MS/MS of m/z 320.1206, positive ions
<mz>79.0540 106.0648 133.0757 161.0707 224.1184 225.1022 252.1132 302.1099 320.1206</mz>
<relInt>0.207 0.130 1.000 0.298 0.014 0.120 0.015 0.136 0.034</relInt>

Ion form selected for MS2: [M+H]+. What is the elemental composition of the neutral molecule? C16H15F2N3O2. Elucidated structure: O=C(Nc1cccc(OC(F)F)c1)c1ncnc2c1CCCC2. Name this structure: N-[3-(Difluoromethoxy)phenyl]-5,6,7,8-tetrahydroquinazoline-4-carboxamide. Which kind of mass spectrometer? Orbitrap ID-X. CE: 45% (normalized).
